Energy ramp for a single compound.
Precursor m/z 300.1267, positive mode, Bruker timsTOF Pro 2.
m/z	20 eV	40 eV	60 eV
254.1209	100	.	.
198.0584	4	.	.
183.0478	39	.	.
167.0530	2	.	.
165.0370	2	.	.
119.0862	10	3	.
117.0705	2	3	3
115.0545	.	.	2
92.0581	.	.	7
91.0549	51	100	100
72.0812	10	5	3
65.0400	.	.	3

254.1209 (C13H20NO2S+) is most intense at low collision energy but is overtaken by 91.0549 (C7H7+) at high collision energy.
ADDUCT	[M+H]+
FRAGMENTS	254.1209 C13H20NO2S+; 183.0478 C9H11O2S+; 91.0549 C7H7+; 72.0812 C4H10N+
FORMULA	C14H21NO4S
SMILES	CCCc1ccccc1S(=O)(=O)NC(C(=O)O)C(C)C
